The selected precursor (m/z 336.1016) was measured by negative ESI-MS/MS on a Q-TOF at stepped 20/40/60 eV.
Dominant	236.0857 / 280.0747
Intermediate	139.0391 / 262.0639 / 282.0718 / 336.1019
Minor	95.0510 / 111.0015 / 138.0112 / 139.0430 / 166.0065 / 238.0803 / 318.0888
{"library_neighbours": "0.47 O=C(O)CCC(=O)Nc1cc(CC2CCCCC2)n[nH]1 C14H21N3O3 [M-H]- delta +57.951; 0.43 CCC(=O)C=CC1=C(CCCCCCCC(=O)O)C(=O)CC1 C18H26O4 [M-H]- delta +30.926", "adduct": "[M-H]-", "candidate_formulas": "C13H21FNO6P (-0.5 ppm), C17H20ClNO4 (+2.3 ppm), C10H22F2NO7P (-3.9 ppm), C10H16F5N3O4 (+8.2 ppm); 67 CHNOPSFCl formulas within 10 ppm", "formula": "C17H20ClNO4", "precursor_ion": "C17H19ClNO4-", "groups": "carboxylic acid; amide; alcohol; benzene ring; pyrrolidine; aryl chloride", "smiles": "O=C(O)CC1(CC(=O)N2CCC(O)C2c2ccc(Cl)cc2)CC1", "name": "rac-2-(1-{2-[(2R,3R)-2-(4-chlorophenyl)-3-hydroxypyrrolidin-1-yl]-2-oxoethyl}cyclopropyl)acetic acid"}
